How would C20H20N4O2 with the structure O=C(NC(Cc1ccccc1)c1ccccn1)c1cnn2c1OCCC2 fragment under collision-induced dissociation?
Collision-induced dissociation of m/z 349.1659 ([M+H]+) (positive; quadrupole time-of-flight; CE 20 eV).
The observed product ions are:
[123.0197 Th, 3 "C5H3N2O2+" | 151.0512 Th, 100 "C7H7N2O2+" | 182.0974 Th, 13 "C13H12N+" | 225.1034 Th, 7 "C14H13N2O+" | 331.1563 Th, 4 "C20H19N4O+" | 349.1670 Th, 83 "C20H21N4O2+"]
